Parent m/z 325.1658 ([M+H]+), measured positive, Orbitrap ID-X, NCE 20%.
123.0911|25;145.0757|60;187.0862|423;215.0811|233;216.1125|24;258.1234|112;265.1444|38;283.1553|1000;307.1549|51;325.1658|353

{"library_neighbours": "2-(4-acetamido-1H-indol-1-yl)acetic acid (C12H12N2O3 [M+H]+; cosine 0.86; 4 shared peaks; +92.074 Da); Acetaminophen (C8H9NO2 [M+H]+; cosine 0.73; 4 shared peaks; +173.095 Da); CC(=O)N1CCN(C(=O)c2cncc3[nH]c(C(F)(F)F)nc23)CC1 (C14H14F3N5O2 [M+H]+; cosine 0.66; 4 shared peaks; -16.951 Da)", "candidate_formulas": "C18H20N4O2 (-0.3 ppm), C10H24N6O4S (+1.7 ppm), C11H20N10S (-2.4 ppm); 18 CHNOPSFCl formulas within 5 ppm", "formula": "C18H20N4O2", "fragments": "283.1553 C16H19N4O+; 215.0811 C12H11N2O2+; 187.0862 C11H11N2O+", "neutral_losses": "C2H2O (ketene) to 283.1553", "groups": "amide, benzene ring, indole", "smiles": "CC(=O)Nc1cccc2c1ccn2CC(=O)NCCn1cccc1"}
